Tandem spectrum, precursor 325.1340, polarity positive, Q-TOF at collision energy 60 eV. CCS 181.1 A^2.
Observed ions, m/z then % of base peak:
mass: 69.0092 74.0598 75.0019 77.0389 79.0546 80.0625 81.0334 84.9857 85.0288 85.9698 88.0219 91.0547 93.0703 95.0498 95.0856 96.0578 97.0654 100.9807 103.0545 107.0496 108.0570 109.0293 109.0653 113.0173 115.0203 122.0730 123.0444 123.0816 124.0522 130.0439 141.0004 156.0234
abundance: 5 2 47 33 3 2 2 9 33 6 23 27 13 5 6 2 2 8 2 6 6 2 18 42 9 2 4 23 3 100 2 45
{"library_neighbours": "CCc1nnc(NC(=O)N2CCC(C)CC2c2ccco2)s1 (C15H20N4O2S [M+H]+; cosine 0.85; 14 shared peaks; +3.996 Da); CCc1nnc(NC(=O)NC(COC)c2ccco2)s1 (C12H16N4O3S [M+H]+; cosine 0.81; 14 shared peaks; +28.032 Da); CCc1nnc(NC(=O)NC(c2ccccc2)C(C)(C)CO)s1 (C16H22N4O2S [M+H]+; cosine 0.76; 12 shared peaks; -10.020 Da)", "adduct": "[M+H]+", "neutral_mass": "324.1256", "candidate_formulas": "C22H16N2O (+1.4 ppm), C14H26ClO4P (+3.1 ppm), C14H20N4O3S (+3.4 ppm), C13H23Cl2FN4 (-5.1 ppm), C16H21ClN2O3 (+8.2 ppm); 49 CHNOPSFCl formulas within 10 ppm", "formula": "C14H20N4O3S", "fragments": "156.0234 C5H6N3OS+, 130.0439 C4H8N3S+, 123.0816 C8H11O+, 113.0173 C4H5N2S+, 109.0653 C7H9O+, 91.0547 C7H7+, 85.0288 C4H5O2+, 77.0389 C6H5+", "smiles": "CCc1ccc(C(COC)NC(=O)Nc2nnc(CC)s2)o1", "name": "1-(5-ethyl-1,3,4-thiadiazol-2-yl)-3-[1-(5-ethylfuran-2-yl)-2-methoxyethyl]urea"}
